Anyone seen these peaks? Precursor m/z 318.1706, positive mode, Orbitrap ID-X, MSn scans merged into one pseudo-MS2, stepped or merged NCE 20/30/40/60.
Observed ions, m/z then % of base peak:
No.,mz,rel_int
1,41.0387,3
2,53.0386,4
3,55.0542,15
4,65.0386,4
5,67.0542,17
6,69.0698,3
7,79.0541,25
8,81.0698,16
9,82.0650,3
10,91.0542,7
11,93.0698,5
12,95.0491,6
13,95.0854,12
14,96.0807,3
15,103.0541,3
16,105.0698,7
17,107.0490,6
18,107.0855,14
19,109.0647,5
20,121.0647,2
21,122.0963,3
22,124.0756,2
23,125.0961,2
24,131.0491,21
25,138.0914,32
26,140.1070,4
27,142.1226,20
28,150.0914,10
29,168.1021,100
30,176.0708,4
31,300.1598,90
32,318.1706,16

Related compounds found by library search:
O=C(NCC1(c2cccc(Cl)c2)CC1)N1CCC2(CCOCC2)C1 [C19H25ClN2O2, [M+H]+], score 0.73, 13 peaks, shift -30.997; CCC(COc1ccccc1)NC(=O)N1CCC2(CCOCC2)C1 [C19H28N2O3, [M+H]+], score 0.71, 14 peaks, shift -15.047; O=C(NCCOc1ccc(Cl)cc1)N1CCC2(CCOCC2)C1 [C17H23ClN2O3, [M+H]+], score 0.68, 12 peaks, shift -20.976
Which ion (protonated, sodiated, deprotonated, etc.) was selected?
[M+H]+
Formula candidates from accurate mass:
C10H25ClFN5O3 (+1.0 ppm), C18H23NO4 (+1.9 ppm), C8H24FN7O3S (-3.8 ppm), C13H24ClN5O2 (+4.6 ppm); 13 CHNOPSFCl formulas within 5 ppm
Which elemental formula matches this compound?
C18H23NO4
Note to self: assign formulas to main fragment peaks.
300.1598 C18H22NO3+, 168.1021 C9H14NO2+, 142.1226 C8H16NO+, 138.0914 C8H12NO+, 131.0491 C9H7O+, 81.0698 C6H9+, 79.0541 C6H7+, 67.0542 C5H7+
Losses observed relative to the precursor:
H2O (water) to 300.1598
Write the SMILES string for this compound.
O=C(O)C(CC(=O)N1CCC2(CCOCC2)C1)c1ccccc1
